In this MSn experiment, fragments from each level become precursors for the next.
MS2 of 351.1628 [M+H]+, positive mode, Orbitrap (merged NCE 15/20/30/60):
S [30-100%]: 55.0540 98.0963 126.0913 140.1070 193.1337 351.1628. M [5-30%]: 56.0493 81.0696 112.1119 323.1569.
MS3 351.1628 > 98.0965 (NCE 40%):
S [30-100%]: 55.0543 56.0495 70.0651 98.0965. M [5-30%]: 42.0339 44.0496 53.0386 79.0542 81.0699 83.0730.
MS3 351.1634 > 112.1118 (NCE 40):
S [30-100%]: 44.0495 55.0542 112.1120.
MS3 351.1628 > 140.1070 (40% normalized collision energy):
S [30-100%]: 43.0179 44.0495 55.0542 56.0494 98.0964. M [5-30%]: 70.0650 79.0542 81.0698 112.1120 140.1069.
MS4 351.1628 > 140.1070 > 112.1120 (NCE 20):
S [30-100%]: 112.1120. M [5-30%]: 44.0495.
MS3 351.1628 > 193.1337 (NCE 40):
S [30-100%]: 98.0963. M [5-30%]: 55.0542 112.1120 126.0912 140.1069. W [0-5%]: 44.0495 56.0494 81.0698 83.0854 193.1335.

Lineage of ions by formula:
C17H21F2N4O2+ -(C11H9F2N3O2)-> C6H12N+
C17H21F2N4O2+ -(C10H7F2N3O2)-> C7H14N+
C17H21F2N4O2+ -(C9H7F2N3O)-> C8H14NO+ -(CO)-> C7H14N+
1. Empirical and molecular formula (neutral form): C17H20F2N4O2
2. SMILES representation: CC1CCCCN1C(=O)Cn1cc(COc2cc(F)cc(F)c2)nn1
